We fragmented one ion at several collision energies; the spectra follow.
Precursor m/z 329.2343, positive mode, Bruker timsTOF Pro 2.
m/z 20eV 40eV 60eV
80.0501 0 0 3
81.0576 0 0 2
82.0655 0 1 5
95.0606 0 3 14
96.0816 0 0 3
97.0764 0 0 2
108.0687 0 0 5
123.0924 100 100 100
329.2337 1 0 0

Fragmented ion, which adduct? [M+H]+. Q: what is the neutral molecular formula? C19H28N4O. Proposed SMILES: CCc1nn(C)cc1CNCC1OCCN(C)C1c1ccccc1.
